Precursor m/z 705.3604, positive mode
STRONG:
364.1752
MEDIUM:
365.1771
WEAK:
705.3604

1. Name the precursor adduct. [2M+Na]+
2. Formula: C18H23N5O2
3. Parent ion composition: C36H46N10NaO4+
4. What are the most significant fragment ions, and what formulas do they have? 364.1752 C18H23N5NaO2+
5. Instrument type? Bruker timsTOF Pro 2
6. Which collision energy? 20 eV
7. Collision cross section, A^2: 256.6
